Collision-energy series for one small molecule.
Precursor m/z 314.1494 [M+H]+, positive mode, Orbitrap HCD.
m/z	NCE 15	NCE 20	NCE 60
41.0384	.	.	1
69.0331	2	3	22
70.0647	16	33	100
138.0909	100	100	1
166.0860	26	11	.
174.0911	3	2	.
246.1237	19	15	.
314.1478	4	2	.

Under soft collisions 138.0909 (C8H12NO+) leads; under hard collisions 70.0647 (C4H8N+) leads.
1. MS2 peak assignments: 246.1237 C13H16N3O2+; 138.0909 C8H12NO+; 70.0647 C4H8N+; 69.0331 C4H5O+
2. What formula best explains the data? C17H19N3O3
3. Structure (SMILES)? COc1ccc(-c2noc(C3CCCN3C(=O)C3CC3)n2)cc1
4. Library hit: 5-(1-CYCLOPROPANECARBONYLPYRROLIDIN-2-YL)-3-(4-METHOXYPHENYL)-1,2,4-OXADIAZOLE
